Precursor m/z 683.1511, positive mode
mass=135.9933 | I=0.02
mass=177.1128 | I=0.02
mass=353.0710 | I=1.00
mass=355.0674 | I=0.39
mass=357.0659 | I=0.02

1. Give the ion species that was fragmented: [2M+Na]+
2. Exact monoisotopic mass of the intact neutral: 330.0805
3. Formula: C14H19ClN2O3S
4. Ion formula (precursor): C28H38Cl2N4NaO6S2+
5. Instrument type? Bruker timsTOF Pro 2
6. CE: stepped 20/40/60 eV
7. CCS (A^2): 250.4
